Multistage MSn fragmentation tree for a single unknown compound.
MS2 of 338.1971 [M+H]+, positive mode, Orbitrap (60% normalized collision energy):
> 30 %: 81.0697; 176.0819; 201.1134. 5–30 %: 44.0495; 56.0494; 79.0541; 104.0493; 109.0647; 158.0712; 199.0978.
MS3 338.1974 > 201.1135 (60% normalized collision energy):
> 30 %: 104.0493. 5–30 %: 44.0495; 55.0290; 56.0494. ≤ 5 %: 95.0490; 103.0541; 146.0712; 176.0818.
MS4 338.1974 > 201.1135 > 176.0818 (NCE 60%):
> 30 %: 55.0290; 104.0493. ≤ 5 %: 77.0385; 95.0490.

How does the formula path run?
C19H24N5O+ -(C8H11NO)-> C11H13N4+
{"formula": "C19H23N5O", "smiles": "O=C(C1CC12CCNCC2)N1CCn2c(nnc2-c2ccccc2)C1"}
